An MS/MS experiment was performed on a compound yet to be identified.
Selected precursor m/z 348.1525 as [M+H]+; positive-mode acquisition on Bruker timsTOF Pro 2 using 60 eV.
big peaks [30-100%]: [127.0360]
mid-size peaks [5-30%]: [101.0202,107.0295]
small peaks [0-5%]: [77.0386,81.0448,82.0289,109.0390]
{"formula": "C18H19F2N3O2", "smiles": "c1(CN(C(=O)c2ccc(OC)nn2)C2CCCC2)cc(F)ccc1F"}
